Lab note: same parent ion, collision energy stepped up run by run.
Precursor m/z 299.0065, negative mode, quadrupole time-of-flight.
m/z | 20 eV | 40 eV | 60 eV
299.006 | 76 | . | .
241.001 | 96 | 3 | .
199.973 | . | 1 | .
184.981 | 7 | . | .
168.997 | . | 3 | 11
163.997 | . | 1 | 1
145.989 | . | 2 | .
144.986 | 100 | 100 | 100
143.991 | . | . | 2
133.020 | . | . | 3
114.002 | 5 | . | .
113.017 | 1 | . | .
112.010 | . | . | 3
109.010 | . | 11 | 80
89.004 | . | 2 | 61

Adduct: [M-H]-
Fragments: 241.001 C10H7ClFN2S-, 144.986 C6H3ClFO-, 109.010 C6H2FO-, 89.004 C6HO-
Formula: C12H10ClFN2O2S
Smiles: Cc1ncsc1NC(=O)COc1ccc(F)c(Cl)c1
